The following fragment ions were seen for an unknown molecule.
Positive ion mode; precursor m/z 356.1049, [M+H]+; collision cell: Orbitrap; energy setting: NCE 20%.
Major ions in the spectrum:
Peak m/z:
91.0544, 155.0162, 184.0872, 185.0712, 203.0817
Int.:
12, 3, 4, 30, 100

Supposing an [M+H]+ ion, M works out to 356.1049 - 1.0073 = 355.0976 Da.
Neutral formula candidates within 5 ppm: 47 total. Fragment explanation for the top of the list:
C15H15F2N3O5 -1.0 ppm, 100%
C10H21N5O5S2 -2.2 ppm, 100%
C18H17N3O3S -4.1 ppm, 100%
Product-ion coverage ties C18H17N3O3S with C15H15F2N3O5; formula assigned as C18H17N3O3S (-4.1 ppm, RDBE 12).
How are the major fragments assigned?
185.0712 C11H9N2O+, loss of C7H9NO2S
184.0872 C11H10N3+, loss of C7H8O3S
91.0544 C7H7+, loss of C11H11N3O3S; benzyl/tropylium
Q: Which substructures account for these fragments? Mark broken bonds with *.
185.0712 *C(=O)c1ccn(Cc2ccccc2)n1
Output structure Cc1ccc(S(=O)(=O)NC(=O)c2ccn(Cc3ccccc3)n2)cc1, formula C18H17N3O3S.
